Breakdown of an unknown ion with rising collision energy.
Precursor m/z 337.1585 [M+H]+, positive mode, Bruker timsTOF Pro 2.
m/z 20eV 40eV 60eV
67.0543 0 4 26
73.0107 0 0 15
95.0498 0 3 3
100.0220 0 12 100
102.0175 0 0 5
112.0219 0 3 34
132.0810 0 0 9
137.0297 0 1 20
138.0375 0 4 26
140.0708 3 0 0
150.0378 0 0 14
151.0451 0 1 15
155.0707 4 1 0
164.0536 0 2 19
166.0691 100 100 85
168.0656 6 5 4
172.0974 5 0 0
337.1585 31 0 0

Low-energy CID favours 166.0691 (C9H12NS+), whereas high-energy CID favours 100.0220 (C4H6NS+).
Formula: C17H24N2O3S
Smiles: COC(=O)C1CCCC1C(=O)NC1(c2nc(C)cs2)CCCC1
